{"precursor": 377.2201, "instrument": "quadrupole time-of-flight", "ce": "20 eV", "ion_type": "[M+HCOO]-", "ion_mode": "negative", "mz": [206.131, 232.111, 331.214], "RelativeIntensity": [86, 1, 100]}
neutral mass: 332.2212
formula: C18H28N4O2
precursor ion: C19H29N4O4-
smiles: C1CCC(NC(=O)NCCNC(=O)c2ccc(C(C)N)cc2)CC1
